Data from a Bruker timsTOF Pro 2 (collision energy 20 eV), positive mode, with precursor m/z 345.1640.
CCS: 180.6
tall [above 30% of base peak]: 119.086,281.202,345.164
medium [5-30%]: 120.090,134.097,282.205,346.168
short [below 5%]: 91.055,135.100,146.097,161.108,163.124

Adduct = [M+H]+
Formula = C19H24N2O2S
Groups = sulfonamide, benzene ring, pyridine
Smiles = CCc1ccc(CS(=O)(=O)NCC2(c3ccccn3)CCC2)cc1
